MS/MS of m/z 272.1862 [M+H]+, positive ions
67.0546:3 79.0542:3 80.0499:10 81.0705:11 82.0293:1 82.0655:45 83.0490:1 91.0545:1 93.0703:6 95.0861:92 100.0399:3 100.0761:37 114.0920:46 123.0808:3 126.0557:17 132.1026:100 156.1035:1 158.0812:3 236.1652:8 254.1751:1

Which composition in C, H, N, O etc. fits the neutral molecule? C14H25NO4. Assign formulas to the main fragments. 132.1026 C6H14NO2+, 126.0557 C6H8NO2+, 114.0920 C6H12NO+, 100.0761 C5H10NO+, 95.0861 C7H11+, 82.0655 C5H8N+, 81.0705 C6H9+, 80.0499 C5H6N+. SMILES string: COC1CC(CO)N(C(=O)CC2(O)CCCCC2)C1. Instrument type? Bruker timsTOF Pro 2. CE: 40 eV.
